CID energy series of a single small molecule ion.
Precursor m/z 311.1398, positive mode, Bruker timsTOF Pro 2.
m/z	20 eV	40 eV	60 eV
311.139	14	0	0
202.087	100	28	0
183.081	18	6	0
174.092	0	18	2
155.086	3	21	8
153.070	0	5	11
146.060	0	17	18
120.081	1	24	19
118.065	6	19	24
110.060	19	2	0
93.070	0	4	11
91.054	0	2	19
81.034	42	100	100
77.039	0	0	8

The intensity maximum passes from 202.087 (C12H12NO2+) at low energy to 81.034 (C5H5O+) at high energy.
What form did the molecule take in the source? [M+H-CH3OH]+. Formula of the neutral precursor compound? C19H22N2O4. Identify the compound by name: 1-[(furan-2-yl)methyl]-N-{[2-(methoxymethyl)phenyl]methyl}-5-oxopyrrolidine-3-carboxamide. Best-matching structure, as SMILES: C1(=O)CC(C(=O)NCc2ccccc2COC)CN1Cc1ccco1.
